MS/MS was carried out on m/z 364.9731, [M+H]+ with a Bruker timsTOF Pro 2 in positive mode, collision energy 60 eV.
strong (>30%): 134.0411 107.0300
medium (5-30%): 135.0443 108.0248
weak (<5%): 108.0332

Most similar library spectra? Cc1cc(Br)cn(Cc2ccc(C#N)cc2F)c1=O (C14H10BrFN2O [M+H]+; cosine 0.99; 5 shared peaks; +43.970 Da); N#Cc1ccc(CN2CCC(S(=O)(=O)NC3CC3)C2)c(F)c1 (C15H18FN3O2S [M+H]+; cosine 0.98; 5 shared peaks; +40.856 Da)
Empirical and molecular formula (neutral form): C15H7BrF2N2O2
Assign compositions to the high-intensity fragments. 108.0248 C6H3FN+
Double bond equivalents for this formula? 12
Elucidated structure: Fc1cc2oc(=O)n(Cc3ccc(F)cc3C#N)c2cc1Br
